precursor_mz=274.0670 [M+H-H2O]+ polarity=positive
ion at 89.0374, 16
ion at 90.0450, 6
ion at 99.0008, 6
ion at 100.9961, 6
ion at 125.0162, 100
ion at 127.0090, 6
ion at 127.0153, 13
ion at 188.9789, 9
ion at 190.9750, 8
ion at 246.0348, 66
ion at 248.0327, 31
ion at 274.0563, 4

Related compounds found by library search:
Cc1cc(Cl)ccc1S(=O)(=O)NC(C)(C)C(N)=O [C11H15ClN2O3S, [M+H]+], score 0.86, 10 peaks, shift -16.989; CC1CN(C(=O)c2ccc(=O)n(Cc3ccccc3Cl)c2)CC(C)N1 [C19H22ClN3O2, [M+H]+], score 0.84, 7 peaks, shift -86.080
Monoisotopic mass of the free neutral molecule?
291.0696
Elemental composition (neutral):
C12H18ClNO3S
Fragment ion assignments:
246.0348 C10H13ClNO2S+, 188.9789 C7H6ClO2S+, 125.0162 C7H6Cl+, 90.0450 C7H6+, 89.0374 C7H5+
What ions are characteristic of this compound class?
125.0162 = chlorobenzyl
Groups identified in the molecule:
alcohol; sulfonamide; benzene ring; aryl chloride
Best-matching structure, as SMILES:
CCC(CCO)NS(=O)(=O)c1cccc(Cl)c1C
Which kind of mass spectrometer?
Bruker timsTOF Pro 2
Energy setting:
stepped 20/40/60 eV
CCS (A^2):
153.9
